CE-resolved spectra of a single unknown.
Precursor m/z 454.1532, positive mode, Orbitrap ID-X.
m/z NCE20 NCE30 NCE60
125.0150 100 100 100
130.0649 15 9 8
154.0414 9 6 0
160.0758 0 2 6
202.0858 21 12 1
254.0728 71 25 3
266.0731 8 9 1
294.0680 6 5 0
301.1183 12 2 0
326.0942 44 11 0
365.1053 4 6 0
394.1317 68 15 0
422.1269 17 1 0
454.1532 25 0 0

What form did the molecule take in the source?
[M+H]+
Predicted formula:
C24H24ClN3O4
Annotated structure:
COC(=O)C(Cc1c[nH]c2ccccc12)NC(=O)C1CC(=O)N(Cc2ccc(Cl)cc2)C1
